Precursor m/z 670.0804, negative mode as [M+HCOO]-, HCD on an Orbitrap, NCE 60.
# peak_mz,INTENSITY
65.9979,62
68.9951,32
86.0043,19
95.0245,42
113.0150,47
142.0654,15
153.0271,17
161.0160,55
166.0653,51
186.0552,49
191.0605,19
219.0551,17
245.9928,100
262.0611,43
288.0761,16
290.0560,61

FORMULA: C26H17ClF9N3O3
CLASS: Naphthalenecarboxylic acids and derivatives
SMILES: O=C(CNC(=O)c1ccc(C2=NOC(c3cc(Cl)cc(C(F)(F)F)c3)(C(F)(F)F)C2)c2ccccc12)NCC(F)(F)F
NAME: Afoxolaner
